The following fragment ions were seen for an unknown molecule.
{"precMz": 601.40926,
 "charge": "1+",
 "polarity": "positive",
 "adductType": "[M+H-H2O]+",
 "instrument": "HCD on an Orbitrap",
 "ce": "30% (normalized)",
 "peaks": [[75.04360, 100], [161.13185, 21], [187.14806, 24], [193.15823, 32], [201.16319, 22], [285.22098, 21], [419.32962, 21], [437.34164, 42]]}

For [M+H-H2O]+ the neutral molecule weighs 601.40926 + 17.0033 = 618.4125.
Within 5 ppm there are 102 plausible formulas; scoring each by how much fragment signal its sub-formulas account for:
C30H51FN10O3 -0.7 ppm, 100%
C36H58O8 -1.0 ppm, 100%
C37H59FO4S +1.2 ppm, 100%
Coverage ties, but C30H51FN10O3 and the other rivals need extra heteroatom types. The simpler C36H58O8 is right (-1.0 ppm; RDBE 8).
Taking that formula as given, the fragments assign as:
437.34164 C30H45O2+, loss of C6H12O5
419.32962 C30H43O+, loss of C6H14O6
285.22098 C20H29O+, loss of C16H28O6
201.16319 C15H21+, loss of C21H36O7
193.15823 C13H21O+, loss of C23H36O6
187.14806 C14H19+, loss of C22H38O7
161.13185 C12H17+, loss of C24H40O7
75.04360 C3H7O2+, loss of C33H50O5
Annotation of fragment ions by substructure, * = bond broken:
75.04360 *OC(C)C(*)O
Class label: Prenol lipids
Formula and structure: C36H58O8; CC1OC(OC2CCC3(C)C(CCC4(C)C3C=CC35OCC6(CCC(C)(C)CC63)C(O)CC45C)C2(C)CO)C(O)C(O)C1O
